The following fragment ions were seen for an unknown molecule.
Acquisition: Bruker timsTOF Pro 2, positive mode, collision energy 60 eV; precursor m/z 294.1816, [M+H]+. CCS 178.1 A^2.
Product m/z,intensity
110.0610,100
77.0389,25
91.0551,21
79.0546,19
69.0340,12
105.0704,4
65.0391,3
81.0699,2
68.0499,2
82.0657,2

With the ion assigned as [M+H]+, the free molecule has mass 294.1816 - 1.0073 = 293.1743.
Formula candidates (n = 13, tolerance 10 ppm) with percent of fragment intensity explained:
C8H23N9OS -1.0 ppm, 74%
C15H23N3O3 +1.3 ppm, 100%
C9H24N7O2P +4.8 ppm, 74%
C8H20FN9O2 +6.6 ppm, 85%
C13H22F3N3O +9.6 ppm, 85%
Result: C15H23N3O3 explains the most MS/MS signal at +1.3 ppm, RDBE 6.
MS2 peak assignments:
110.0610 C6H8NO+, loss of C9H16N2O2
105.0704 C8H9+, loss of C7H15N3O3
91.0551 C7H7+, loss of C8H17N3O3
79.0546 C6H7+, loss of C9H17N3O3
77.0389 C6H5+, loss of C9H19N3O3
69.0340 C4H5O+, loss of C11H19N3O2
Rough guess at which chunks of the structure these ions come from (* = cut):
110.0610 *Cc1nc(C)c(C)o1
69.0340 *OC(*)C1CC1
Confirmed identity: 1-(2-cyclopropyloxan-4-yl)-3-[(4,5-dimethyl-1,3-oxazol-2-yl)methyl]urea, C15H23N3O3, Cc1nc(CNC(=O)NC2CCOC(C3CC3)C2)oc1C
